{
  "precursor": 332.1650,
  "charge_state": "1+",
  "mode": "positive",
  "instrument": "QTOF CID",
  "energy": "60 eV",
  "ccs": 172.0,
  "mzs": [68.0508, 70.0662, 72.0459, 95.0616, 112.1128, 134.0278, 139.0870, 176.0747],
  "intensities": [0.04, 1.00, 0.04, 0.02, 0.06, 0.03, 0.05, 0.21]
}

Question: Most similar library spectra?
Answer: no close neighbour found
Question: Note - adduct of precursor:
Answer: [M+H]+
Question: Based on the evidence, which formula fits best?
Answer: C14H25N3O4S
Question: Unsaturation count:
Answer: 4
Question: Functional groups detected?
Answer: amide; sulfonamide; pyrrolidine
Question: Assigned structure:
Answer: CCCS(=O)(=O)N1CCCC1C(=O)N1CCN(C(=O)CC)C1
Question: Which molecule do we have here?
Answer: 1-{3-[1-(propane-1-sulfonyl)pyrrolidine-2-carbonyl]imidazolidin-1-yl}propan-1-one
